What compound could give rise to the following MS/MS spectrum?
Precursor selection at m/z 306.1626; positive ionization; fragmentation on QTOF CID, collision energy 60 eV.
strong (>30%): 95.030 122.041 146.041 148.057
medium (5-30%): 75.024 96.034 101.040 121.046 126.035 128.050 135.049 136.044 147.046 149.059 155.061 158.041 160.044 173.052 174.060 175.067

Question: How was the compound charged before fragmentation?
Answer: [M+H]+
Question: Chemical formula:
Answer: C16H20FN3O2
Question: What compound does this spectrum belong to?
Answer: 4-[({[1-(4-fluorophenyl)-1H-pyrazol-4-yl]methyl}amino)methyl]oxan-4-ol
Question: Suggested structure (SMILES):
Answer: C(NCC1(O)CCOCC1)c1cnn(-c2ccc(F)cc2)c1
